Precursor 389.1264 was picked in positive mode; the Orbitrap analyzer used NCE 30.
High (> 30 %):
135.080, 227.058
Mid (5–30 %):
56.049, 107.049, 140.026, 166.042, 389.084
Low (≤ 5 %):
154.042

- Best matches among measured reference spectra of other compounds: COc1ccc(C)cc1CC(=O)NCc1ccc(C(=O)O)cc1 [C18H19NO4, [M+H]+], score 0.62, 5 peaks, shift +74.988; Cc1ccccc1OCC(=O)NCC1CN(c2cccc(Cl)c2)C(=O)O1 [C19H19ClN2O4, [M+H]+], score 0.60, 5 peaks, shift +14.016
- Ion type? [M+H]+
- Give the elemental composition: C20H21ClN2O4
- Write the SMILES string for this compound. Clc1ccc(N2CC(CNC(=O)Cc3ccc(OCC)cc3)OC2=O)cc1
